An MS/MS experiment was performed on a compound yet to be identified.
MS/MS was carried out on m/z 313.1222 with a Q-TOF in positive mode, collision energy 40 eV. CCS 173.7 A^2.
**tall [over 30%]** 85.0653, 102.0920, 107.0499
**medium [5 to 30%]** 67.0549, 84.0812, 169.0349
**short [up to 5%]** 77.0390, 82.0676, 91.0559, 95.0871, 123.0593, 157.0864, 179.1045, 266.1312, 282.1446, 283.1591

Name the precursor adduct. [M+H]+. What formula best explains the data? C14H20N2O4S. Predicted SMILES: CS(=O)(=O)c1ccc(CNC(=O)NCC2CCCO2)cc1. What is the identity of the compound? 1-[(4-methanesulfonylphenyl)methyl]-3-[(oxolan-2-yl)methyl]urea.
